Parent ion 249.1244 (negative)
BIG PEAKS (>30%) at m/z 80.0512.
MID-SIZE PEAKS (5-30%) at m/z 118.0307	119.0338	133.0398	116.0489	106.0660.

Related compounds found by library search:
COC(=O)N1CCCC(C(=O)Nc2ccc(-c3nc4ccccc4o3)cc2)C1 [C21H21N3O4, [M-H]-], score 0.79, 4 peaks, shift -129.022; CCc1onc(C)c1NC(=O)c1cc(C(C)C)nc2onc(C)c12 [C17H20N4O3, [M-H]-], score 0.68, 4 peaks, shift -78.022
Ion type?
[M-H]-
Formula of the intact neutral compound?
C13H18N2O3
MS2 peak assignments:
133.0398 C7H5N2O-, 118.0307 C7H4NO-, 106.0660 C7H8N-, 80.0512 C5H6N-
Which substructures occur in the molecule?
carboxylic acid, amide
SMILES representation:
CC(CN(C(=O)c1cccn1C)C1CC1)C(=O)O
Instrument:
Bruker timsTOF Pro 2
CE:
60 eV
CCS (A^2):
169.6
